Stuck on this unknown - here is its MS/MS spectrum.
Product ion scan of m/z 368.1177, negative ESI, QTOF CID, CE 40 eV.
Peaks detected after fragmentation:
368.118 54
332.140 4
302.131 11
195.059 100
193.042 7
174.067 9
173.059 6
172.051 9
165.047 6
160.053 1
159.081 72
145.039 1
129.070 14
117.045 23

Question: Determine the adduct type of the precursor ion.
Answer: [M-H]-
Question: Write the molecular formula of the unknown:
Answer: C20H20ClN3O2
Question: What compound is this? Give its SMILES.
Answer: O=C(NCC1(c2ccc(Cl)cc2)CCOCC1)c1cccc2cn[nH]c12
